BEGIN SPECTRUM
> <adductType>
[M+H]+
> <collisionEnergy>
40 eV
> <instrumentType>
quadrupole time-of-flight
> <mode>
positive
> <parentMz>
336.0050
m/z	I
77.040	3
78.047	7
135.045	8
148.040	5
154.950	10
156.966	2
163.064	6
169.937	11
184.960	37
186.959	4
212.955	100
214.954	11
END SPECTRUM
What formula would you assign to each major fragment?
148.040 C8H6NO2+, 78.047 C3H7FO+
From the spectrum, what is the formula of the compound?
C12H12BrF2NO3
Predicted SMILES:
COc1ccc(Br)c(C(=O)N2CC(OC(F)F)C2)c1
Exam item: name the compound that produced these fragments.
1-(2-bromo-5-methoxybenzoyl)-3-(difluoromethoxy)azetidine
